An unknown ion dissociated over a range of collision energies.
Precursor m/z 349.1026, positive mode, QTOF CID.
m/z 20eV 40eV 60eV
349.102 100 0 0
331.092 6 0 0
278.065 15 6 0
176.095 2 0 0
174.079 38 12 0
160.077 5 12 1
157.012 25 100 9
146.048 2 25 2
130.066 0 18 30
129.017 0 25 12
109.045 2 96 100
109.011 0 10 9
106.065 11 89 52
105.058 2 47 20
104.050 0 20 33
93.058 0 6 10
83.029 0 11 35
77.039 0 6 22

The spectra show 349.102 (C17H18FN2O3S+) as the strongest signal at low energy, with 109.045 (C7H6F+) taking its place at high energy.
{"adduct": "[M+H]+", "fragments": "157.012 C7H6FOS+, 146.048 C8H6N2O+, 130.066 C9H8N+, 129.017 C6H6FS+, 109.045 C7H6F+, 109.011 C6H5S+, 106.065 C7H8N+, 105.058 C7H7N+", "formula": "C17H17FN2O3S", "smiles": "Cc1cc(F)cc(S(=O)(=O)NC2CCN(c3ccccc3)C2=O)c1", "name": "3-fluoro-5-methyl-N-(2-oxo-1-phenylpyrrolidin-3-yl)benzene-1-sulfonamide"}
